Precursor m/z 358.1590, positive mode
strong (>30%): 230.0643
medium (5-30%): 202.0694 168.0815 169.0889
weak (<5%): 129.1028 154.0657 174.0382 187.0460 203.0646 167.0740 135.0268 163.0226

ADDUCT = [M+H]+
CANDIDATE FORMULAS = C19H23N3O2S (+1.8 ppm), C17H28NO3PS (-2.9 ppm), C13H28NO8P (-9.9 ppm); 68 CHNOPSFCl formulas within 10 ppm
FORMULA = C19H23N3O2S
FRAGMENTS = 230.0643 C13H12NOS+; 202.0694 C12H12NS+; 187.0460 C11H9NS+; 174.0382 C10H8NS+; 129.1028 C6H13N2O+
GROUPS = amide, lactam, thiophene
SMILES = CN1CCCN(C(=O)c2c(-n3cccc3)sc3c2CCCC3)CC1=O
INSTRUMENT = Bruker timsTOF Pro 2
COLLISION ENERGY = stepped 20/40/60 eV
CCS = 179.2
